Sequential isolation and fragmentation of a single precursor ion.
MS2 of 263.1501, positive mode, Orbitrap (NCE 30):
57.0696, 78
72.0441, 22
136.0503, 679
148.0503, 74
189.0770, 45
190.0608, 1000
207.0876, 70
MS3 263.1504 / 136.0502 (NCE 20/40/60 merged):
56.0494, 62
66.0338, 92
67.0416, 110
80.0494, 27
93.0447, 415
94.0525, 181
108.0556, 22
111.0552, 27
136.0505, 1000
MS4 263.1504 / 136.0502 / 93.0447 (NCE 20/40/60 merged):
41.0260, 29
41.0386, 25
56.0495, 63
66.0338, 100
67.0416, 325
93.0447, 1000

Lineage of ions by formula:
C13H19N4O2+, minus C7H13NO gives C6H6N3O+, minus CHNO gives C5H5N2+
1. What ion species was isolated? [M+H]+
2. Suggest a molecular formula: C13H18N4O2
3. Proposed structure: CC(C)(C)NC(=O)CCn1nc2ccccn2c1=O
